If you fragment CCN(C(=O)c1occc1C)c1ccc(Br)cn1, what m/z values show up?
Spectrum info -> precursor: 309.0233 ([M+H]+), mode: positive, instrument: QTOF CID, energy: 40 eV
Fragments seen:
81.0330 3
108.0447 81
109.0287 100
136.0761 6
155.9447 61
198.9507 79
226.9819 8
